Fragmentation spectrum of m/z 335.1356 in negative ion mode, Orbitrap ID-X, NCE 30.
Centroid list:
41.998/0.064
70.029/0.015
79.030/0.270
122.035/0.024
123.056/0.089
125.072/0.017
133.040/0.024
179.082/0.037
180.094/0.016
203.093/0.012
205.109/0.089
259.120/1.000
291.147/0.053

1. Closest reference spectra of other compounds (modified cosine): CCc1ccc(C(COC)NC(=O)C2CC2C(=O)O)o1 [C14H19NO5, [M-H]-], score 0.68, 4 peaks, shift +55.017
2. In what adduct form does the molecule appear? [M-H]-
3. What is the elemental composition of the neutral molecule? C15H20N4O5
4. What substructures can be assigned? carboxylic acid; amide; methoxy; piperidine
5. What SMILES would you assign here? COCCC(=O)N1CCC(NC(=O)c2cnc(C(=O)O)cn2)CC1
